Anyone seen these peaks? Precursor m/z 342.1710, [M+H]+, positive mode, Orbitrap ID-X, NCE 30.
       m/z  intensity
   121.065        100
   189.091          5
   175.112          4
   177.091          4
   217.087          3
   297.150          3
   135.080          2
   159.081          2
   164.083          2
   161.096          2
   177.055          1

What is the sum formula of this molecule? C20H23NO4
What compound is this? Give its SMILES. COc1cccc(CNC(=O)COc2cccc3c2OC(C)(C)C3)c1
Proposed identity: 2-[(2,2-dimethyl-2,3-dihydro-1-benzofuran-7-yl)oxy]-N-[(3-methoxyphenyl)methyl]acetamide
